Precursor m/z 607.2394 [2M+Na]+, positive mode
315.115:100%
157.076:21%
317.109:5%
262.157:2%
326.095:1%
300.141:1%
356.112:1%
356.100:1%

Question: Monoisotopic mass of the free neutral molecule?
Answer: 292.1245
Question: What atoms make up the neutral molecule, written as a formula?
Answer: C15H20N2O2S
Question: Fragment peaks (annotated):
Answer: 157.076 C10H9N2+
Question: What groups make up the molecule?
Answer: sulfone, benzene ring, pyrazole
Question: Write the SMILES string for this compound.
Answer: CC(C)CCS(=O)(=O)Cc1cnn(-c2ccccc2)c1
Question: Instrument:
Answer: Bruker timsTOF Pro 2
Question: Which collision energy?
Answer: stepped 20/40/60 eV
Question: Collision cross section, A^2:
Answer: 244.2
